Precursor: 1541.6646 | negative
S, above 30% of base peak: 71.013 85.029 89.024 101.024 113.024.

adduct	[M-H]-
neutral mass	1542.6726
formula	C70H110O37
class	Terpene glycosides
groups	carboxylic acid; ester; aldehyde; alcohol; glycoside
smiles	CC1OC(OC2C(C)OC(OC(=O)C34CCC(C)(C)CC3C3=CCC5C6(C)CCC(OC7OC(C(=O)O)C(O)C(OC8OCC(O)C(O)C8O)C7OC7OC(CO)C(O)C(O)C7O)C(C)(C=O)C6CCC5(C)C3(C)CC4O)C(OC3OC(CO)C(O)C(O)C3O)C2O)C(O)C(O)C1OC1OCC(O)C(O)C1O
instrument	Orbitrap ID-X
collision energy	NCE 20/45/60 merged
